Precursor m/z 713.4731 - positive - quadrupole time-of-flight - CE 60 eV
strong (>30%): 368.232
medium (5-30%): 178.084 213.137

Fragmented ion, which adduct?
[2M+Na]+
What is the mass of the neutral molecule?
345.2416
Proposed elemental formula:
C20H31N3O2
Major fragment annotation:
368.232 C20H31N3NaO2+; 213.137 C12H18N2Na+; 178.084 C8H13NNaO2+
Inferred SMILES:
COC1CCCCC1NC(=O)N1CCC(N(C)c2ccccc2)CC1
So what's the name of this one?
N-(2-methoxycyclohexyl)-4-[methyl(phenyl)amino]piperidine-1-carboxamide
